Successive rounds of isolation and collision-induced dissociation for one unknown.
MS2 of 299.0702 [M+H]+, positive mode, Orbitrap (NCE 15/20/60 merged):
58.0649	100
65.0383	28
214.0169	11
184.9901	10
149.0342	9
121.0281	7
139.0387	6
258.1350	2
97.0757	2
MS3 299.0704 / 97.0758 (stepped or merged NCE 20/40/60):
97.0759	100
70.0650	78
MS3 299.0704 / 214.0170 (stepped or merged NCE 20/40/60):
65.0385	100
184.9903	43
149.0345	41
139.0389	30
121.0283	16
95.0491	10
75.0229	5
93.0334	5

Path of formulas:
C12H15N2O5S+, minus C7H6O5S gives C5H9N2+
C12H15N2O5S+, minus C4H7NO gives C8H8NO4S+
{"formula": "C12H14N2O5S", "smiles": "O=C(CNS(=O)(=O)c1ccc(C(=O)O)cc1)NC1CC1"}
